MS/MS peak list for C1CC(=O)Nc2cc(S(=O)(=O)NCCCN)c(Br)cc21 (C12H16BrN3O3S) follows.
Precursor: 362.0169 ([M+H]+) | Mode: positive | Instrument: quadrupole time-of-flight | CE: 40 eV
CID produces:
Peak m/z:
223.971 195.976 237.987 287.933 117.058 316.959
norm. int.:
100 15 6 6 4 2
ion:
[C9H7BrNO+] [C8H7BrN+] - [C9H7BrNO3S+] [C8H7N+] [C10H10BrN2O3S+]
